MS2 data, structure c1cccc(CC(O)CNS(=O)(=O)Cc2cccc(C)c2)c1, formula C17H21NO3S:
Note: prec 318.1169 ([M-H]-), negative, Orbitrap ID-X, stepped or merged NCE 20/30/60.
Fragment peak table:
63.9618 (100), 64.9697 (2), 78.9727 (4), 91.0548 (4), 169.0325 (15), 184.0433 (5), 226.0541 (64), 300.1064 (29), 318.1174 (41)
